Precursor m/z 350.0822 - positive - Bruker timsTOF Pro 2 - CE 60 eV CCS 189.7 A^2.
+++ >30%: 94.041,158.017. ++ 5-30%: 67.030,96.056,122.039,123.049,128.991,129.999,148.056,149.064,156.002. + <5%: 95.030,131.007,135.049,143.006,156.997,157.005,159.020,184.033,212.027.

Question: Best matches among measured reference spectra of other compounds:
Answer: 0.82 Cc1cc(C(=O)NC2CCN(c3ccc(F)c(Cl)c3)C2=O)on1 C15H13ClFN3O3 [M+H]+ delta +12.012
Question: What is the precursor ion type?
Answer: [M+H]+
Question: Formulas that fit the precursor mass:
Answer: C18H14F3NOS (+0.3 ppm), C15H13ClFN5O2 (+2.1 ppm), C13H18ClFN3O3P (-2.6 ppm), C15H15N3O5S (+4.8 ppm), C10H19ClF2N3O4P (-5.9 ppm); 102 CHNOPSFCl formulas within 10 ppm
Question: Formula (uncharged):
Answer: C15H13ClFN5O2
Question: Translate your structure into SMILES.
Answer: Nc1nccnc1C(=O)NC1CCN(c2ccc(Cl)c(F)c2)C1=O
